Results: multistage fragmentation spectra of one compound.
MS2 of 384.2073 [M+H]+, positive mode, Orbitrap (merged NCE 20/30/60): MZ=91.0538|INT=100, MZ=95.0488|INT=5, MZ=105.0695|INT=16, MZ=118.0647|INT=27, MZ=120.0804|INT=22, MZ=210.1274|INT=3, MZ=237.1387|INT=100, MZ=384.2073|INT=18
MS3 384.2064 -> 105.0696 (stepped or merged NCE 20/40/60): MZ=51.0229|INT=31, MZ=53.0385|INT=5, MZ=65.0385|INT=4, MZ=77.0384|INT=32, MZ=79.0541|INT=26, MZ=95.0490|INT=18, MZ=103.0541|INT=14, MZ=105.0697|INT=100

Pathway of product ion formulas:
C25H26N3O+ -(C17H17N3O)-> C8H9+
formula	C25H25N3O
smiles	CC(=NN1C(=O)CN(Cc2ccccc2)C1c1ccc(C)cc1)c1ccccc1
